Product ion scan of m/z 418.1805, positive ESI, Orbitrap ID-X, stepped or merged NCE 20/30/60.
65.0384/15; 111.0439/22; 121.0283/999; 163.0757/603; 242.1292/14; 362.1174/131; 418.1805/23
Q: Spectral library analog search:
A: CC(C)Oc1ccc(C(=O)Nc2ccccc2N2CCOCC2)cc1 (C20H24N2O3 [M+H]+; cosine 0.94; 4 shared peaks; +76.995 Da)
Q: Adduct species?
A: [M+H]+
Q: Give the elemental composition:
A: C21H27N3O4S
Q: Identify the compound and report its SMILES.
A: CC(C)Oc1ccc(C(=O)Nc2nc3c(s2)CN(C(=O)OC(C)(C)C)CC3)cc1
Q: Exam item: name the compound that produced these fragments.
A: autogramin-2
